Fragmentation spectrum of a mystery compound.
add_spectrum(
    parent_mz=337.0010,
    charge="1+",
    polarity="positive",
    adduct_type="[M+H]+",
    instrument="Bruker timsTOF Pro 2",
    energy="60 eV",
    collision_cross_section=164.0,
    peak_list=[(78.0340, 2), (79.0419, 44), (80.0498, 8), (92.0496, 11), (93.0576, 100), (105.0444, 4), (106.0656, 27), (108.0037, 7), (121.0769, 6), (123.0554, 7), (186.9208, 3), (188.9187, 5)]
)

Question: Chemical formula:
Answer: C14H13BrN2OS
Question: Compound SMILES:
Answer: O=C(NCCSc1ccc(Br)cc1)c1ccncc1
Question: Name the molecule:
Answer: N-{2-[(4-bromophenyl)sulfanyl]ethyl}pyridine-4-carboxamide
